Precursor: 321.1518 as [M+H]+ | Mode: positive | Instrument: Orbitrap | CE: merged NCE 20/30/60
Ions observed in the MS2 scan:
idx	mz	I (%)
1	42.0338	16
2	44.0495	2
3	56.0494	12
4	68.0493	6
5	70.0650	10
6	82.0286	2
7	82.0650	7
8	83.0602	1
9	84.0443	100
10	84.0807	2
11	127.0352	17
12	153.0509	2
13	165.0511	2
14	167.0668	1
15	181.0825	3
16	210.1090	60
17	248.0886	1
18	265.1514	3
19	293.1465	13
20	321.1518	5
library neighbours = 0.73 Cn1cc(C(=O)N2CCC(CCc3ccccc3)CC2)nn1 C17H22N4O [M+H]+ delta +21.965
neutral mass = 320.1449
formula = C16H18F2N4O
name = 4-[(3,4-difluorophenyl)methyl]-1-(1-methyl-1H-1,2,3-triazole-4-carbonyl)piperidine
smiles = n1nc(C(=O)N2CCC(Cc3ccc(F)c(F)c3)CC2)cn1C
